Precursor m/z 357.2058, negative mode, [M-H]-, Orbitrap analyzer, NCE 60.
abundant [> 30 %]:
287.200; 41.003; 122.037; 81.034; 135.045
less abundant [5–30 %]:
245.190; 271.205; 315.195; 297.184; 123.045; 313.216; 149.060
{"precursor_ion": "C22H29O4-", "formula": "C22H30O4", "rdbe": "8", "smiles": "Oc1cc(O)cc(CCCCCCCCCCc2cc(O)cc(O)c2)c1"}
